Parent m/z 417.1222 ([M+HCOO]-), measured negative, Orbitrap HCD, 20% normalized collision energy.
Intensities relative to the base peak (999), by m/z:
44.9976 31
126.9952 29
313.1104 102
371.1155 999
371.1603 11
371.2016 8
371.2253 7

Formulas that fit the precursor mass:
C20H21ClN2O3 (-0.2 ppm), C18H17FN4O4 (+1.6 ppm), C11H25N4O6PS (+2.0 ppm), C10H24N6O5S2 (-2.6 ppm); 52 CHNOPSFCl formulas within 5 ppm
What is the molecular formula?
C20H21ClN2O3
Proposed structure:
Cc1ccc(NC(=O)COc2ccc(Cl)cc2)cc1N1CCCCC1=O
